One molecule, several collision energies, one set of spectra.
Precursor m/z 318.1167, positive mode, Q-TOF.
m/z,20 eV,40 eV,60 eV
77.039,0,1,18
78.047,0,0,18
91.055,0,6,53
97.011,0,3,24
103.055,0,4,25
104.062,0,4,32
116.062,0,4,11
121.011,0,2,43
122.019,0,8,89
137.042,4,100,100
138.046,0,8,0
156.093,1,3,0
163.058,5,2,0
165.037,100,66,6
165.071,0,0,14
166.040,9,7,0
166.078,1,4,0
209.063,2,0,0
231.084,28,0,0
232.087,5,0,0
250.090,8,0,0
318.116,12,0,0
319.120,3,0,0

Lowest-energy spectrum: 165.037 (C9H9OS+) on top. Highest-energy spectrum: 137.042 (C8H9S+) on top.
- What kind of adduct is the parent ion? [M+H]+
- Assign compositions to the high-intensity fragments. 165.037 C9H9OS+; 137.042 C8H9S+; 122.019 C7H6S+; 121.011 C7H5S+; 104.062 C8H8+; 103.055 C8H7+; 91.055 C7H7+; 78.047 C6H6+
- Which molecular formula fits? C17H19NO3S
- Suggested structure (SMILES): CSc1ccc(C)c(C(=O)N2CCOC(c3ccco3)C2)c1
